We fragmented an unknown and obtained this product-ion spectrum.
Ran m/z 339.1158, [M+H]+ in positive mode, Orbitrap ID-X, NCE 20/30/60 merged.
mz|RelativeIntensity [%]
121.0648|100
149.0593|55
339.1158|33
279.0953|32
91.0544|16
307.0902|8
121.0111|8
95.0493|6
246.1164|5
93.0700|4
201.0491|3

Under [M+H]+, neutral M equals 339.1158 - 1.0073 = 338.1085 Da.
Neutral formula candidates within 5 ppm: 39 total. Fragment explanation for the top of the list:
C9H16F2N8O2S +0.1 ppm, 100%
C19H18N2O2S -1.1 ppm, 100%
C10H20FN6O2PS -1.4 ppm, 100%
C16H19FN2O3S -4.5 ppm, 100%
Tie-break: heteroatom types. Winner C19H18N2O2S (-1.1 ppm, RDBE 12); runner-up C9H16F2N8O2S needs more element kinds.
My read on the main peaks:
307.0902 C18H15N2OS+, loss of methanol (CH4O)
279.0953 C17H15N2S+, loss of C2H4O2
149.0593 C9H9O2+, loss of C10H10N2S
121.0648 C8H9O+, loss of C11H10N2OS
121.0111 C7H5S+, loss of C12H14N2O2
93.0700 C7H9+, loss of C12H10N2O2S
91.0544 C7H7+, loss of C12H12N2O2S; benzyl/tropylium
Structure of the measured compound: methyl [(3-cyano-5,6,7,8-tetrahydro-2-quinolinyl)sulfanyl](phenyl)acetate, C19H18N2O2S, C1CCc2nc(SC(C(=O)OC)c3ccccc3)c(C#N)cc2C1.
